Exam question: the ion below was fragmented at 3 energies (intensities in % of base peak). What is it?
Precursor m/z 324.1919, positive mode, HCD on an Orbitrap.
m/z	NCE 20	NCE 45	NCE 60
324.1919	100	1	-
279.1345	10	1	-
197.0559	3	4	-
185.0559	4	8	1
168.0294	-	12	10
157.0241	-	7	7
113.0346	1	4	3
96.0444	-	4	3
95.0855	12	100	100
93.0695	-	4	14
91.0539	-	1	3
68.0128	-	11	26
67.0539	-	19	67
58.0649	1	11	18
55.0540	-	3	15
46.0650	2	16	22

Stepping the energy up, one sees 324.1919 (C16H26N3O4+) lose its lead to 95.0855 (C7H11+).
1. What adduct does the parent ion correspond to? [M+H]+
2. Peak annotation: 279.1345 C14H19N2O4+, 168.0294 C7H6NO4+, 95.0855 C7H11+, 93.0695 C7H9+, 68.0128 C3H2NO+, 67.0539 C5H7+, 58.0649 C3H8N+, 55.0540 C4H7+
3. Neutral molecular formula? C16H25N3O4
4. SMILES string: CCOC(=O)c1cc(C(=O)NCC2(CN(C)C)CCCC2)on1
